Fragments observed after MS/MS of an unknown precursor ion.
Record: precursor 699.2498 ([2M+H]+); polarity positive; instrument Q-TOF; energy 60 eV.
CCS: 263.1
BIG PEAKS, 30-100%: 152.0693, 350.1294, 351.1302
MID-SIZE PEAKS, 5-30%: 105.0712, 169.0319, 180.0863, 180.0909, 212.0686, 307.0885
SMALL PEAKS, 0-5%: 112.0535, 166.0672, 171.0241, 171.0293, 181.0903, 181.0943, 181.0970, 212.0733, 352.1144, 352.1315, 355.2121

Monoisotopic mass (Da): 349.1209
Parent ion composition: C30H39N10O6S2+
Product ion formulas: 169.0319 C8H9O2S+; 105.0712 C8H9+
Give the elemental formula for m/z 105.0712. C8H9+
Molecular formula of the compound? C15H19N5O3S
In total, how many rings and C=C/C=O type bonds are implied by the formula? 9
Functional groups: lactam, sulfonamide, benzene ring
Inferred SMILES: Cc1ccc(S(=O)(=O)N(C)Cc2nnc3n2CCNC3=O)c(C)c1
